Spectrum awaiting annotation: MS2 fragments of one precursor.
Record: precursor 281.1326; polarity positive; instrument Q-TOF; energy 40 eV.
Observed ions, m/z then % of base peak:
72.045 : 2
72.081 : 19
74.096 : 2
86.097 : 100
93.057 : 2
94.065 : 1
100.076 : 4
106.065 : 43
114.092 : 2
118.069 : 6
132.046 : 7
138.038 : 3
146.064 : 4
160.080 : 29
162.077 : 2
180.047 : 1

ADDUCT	[M+H]+
FORMULA	C14H20N2O2S
SMILES	CCN(CC)C(=O)CSCC(=O)Nc1ccccc1
NAME	N,N-diethyl-2-{[(phenylcarbamoyl)methyl]sulfanyl}acetamide
